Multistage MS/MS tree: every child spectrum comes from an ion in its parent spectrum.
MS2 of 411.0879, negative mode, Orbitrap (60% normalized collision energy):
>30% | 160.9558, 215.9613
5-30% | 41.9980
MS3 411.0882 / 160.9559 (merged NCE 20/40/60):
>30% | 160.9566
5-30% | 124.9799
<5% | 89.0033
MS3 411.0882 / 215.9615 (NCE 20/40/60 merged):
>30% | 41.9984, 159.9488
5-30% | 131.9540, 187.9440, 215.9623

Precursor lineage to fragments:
C19H21Cl2N2O4-, minus C13H18N2O3 gives C6H3Cl2O-
C19H21Cl2N2O4-, minus C11H17NO2 gives C8H4Cl2NO2-
{"adduct": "[M-H]-", "formula": "C19H22Cl2N2O4", "smiles": "c1(C(=O)NCC(c2ccco2)N2CCOCC2)cc(Cl)c(OCC)c(Cl)c1"}
